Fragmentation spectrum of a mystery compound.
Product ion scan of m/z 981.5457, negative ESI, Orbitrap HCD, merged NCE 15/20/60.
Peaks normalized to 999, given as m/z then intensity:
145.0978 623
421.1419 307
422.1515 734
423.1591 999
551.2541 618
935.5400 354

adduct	[M+HCOO]-
formula	C52H72N8O8
smiles	c1ccc2c(OCC(=O)NCCN(C)C)c1Cc1cccc(c1OCC(=O)NCCN(C)C)Cc1cccc(c1OCC(=O)NCCN(C)C)Cc1cccc(c1OCC(=O)NCCN(C)C)C2
